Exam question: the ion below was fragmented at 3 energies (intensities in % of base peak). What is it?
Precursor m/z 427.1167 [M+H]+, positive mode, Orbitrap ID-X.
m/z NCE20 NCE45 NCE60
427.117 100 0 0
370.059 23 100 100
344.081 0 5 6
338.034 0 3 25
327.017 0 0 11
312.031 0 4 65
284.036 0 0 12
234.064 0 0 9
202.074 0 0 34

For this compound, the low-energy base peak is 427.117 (C21H20ClN4O4+) and the high-energy base peak is 370.059 (C18H13ClN3O4+).
formula: C21H19ClN4O4
name: Lenvatinib
smiles: COc1cc2nccc(Oc3ccc(NC(=O)NC4CC4)c(Cl)c3)c2cc1C(N)=O
